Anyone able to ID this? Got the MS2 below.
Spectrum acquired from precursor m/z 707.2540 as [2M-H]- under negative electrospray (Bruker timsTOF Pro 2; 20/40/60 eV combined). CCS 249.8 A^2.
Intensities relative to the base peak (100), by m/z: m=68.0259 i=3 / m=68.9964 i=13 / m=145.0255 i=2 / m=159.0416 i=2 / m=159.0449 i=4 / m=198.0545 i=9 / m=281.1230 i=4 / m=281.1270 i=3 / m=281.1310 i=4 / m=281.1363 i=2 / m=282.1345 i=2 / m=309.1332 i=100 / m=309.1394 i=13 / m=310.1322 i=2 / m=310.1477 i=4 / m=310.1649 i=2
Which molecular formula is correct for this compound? C16H17F3N4O2
Which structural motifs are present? carboxylic acid; tertiary amine; benzene ring; piperidine; trifluoromethyl
Annotated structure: O=C(O)C(c1ccccc1C(F)(F)F)N1CCCC(n2ccnn2)C1
